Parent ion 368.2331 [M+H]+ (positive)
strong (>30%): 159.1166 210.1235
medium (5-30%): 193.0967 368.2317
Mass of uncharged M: 367.2260
Neutral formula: C22H29N3O2
Substructures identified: amide, benzene ring, imidazole
Proposed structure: CCn1ccnc1C1OCCC1C(=O)NC1(c2cccc(C)c2)CCCC1
Instrument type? Orbitrap ID-X
Energy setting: 20% (normalized)
